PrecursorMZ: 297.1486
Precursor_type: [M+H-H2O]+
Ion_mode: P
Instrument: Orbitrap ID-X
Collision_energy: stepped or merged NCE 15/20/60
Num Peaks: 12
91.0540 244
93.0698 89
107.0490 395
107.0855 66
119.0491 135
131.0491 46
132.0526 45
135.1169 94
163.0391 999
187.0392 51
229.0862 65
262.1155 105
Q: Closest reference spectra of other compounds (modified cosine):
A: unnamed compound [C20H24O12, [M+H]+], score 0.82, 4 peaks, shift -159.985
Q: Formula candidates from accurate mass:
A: C19H22O4 (+0.3 ppm), C11H24ClFN4O3 (-0.7 ppm), C12H28ClN2O3P (-2.3 ppm), C13H23N4O3P (+3.5 ppm), C20H23FS (+4.6 ppm); 18 CHNOPSFCl formulas within 5 ppm
Q: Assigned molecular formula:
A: C19H22O4
Q: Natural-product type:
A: Shikimates and Phenylpropanoids; Coumarins; Simple coumarins
Q: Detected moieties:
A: alcohol, benzene ring
Q: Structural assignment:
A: CC(C)=CC(O)CC(C)=CCOc1ccc2ccc(=O)oc2c1
Q: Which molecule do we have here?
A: Anisocoumarin h
